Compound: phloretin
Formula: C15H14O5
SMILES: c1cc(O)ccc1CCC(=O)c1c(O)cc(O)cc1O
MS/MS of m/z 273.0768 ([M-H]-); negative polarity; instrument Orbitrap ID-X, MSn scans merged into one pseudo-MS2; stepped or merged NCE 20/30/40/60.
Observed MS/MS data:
273.076 45 <C15H13O5->
179.035 8 <C9H7O4->
167.035 100 <C8H7O4->
125.024 10 <C6H5O3->
123.045 51 <C7H7O2->
119.050 21 <C8H7O->
93.034 4 <C6H5O->
83.014 60
81.034 23 <C5H5O->
65.003 5
57.034 7 <C3H5O->
41.003 14 <C2HO->
